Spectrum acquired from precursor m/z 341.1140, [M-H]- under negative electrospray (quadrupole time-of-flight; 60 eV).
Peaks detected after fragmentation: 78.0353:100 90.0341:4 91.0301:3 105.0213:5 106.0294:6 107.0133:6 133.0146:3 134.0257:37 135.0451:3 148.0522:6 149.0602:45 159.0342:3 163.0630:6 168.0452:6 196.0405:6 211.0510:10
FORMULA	C18H18N2O5
GROUPS	carboxylic acid, amide, benzene ring, pyridine
SMILES	CCC(NC(=O)c1cccc(C(=O)O)n1)c1ccc2c(c1)OCCO2
